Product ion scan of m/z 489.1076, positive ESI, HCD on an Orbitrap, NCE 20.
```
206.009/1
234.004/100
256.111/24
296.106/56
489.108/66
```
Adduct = [M+H]+
Formula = C22H24N4O3S3
Groups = amide; aniline nitrogen; sulfonamide; thioether; benzene ring; piperazine; thiazole
Smiles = CS(=O)(=O)N1CCN(c2ccccc2NC(=O)CSc2nc(-c3ccccc3)cs2)CC1
